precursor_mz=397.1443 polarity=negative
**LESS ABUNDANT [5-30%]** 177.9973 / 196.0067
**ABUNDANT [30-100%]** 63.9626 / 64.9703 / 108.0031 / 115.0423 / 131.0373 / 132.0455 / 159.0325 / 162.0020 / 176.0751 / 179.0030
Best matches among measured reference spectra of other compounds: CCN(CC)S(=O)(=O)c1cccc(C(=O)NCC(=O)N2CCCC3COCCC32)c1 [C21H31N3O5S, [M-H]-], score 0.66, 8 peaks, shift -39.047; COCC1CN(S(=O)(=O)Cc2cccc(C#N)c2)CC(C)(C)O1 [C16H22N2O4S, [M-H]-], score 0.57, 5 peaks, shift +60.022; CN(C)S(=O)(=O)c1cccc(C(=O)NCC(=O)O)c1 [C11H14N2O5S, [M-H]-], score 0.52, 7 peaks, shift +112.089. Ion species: [M-H]-. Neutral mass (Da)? 398.1512. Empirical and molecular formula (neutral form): C18H26N2O6S. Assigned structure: CC(O)C(NC(=O)c1cccc(S(=O)(=O)N(C)C2CCCCC2)c1)C(=O)O. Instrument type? Bruker timsTOF Pro 2. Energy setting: 60 eV. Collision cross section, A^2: 193.4.
